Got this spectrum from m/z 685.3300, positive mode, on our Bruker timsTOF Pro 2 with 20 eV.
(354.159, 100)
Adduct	[2M+Na]+
Neutral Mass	331.1696
Formula	C18H22FN3O2
Precursor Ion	C36H44F2N6NaO4+
